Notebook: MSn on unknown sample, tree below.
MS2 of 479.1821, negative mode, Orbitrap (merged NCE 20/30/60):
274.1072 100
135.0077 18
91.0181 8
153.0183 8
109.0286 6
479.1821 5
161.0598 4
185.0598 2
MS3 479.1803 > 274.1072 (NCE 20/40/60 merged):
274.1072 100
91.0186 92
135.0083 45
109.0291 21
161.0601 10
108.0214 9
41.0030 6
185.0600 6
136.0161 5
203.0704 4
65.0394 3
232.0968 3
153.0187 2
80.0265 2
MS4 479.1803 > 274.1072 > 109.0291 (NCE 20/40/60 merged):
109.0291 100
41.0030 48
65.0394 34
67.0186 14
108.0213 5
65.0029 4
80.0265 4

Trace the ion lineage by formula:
C26H27N2O7- -(C11H11NO3)-> C15H16NO4- -(C9H11NO2)-> C6H5O2-
PRECURSOR_TYPE: [M-H]-. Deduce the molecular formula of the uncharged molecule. C26H28N2O7. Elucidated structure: CC(=O)N1CCC2(CC1)CC(=O)c1ccc(OCC(=O)NC(Cc3ccccc3)C(=O)O)cc1O2.
